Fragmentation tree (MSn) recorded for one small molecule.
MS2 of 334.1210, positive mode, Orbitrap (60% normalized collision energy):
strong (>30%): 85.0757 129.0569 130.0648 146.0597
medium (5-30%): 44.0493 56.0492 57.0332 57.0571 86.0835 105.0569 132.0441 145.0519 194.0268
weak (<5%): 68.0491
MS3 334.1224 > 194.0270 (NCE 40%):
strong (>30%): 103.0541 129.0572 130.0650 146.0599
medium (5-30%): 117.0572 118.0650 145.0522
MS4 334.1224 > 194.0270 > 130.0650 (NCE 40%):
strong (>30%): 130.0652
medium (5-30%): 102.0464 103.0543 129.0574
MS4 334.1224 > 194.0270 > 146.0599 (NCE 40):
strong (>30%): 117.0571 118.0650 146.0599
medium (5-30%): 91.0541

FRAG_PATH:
C16H20N3O3S+ -(C7H12N2O)-> C9H8NO2S+ -(O2S)-> C9H8N+
C16H20N3O3S+ -(C7H12N2O)-> C9H8NO2S+ -(OS)-> C9H8NO+
{"adduct": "[M+H]+", "formula": "C16H19N3O3S", "smiles": "N1(S(=O)(=O)c2cccc3cnccc23)CCN(C(=O)CC)CC1"}
